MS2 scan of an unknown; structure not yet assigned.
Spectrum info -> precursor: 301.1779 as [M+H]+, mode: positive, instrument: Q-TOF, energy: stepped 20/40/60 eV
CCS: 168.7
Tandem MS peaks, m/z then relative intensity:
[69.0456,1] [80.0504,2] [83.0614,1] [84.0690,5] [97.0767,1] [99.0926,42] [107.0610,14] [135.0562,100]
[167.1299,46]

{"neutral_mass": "300.1699", "precursor_ion": "C15H21N6O+", "formula": "C15H20N6O", "rdbe": "9", "smiles": "Cc1ccncc1NC(=O)N1CCN(C)C(c2ncc[nH]2)C1", "name": "3-(1H-imidazol-2-yl)-4-methyl-N-(4-methylpyridin-3-yl)piperazine-1-carboxamide"}
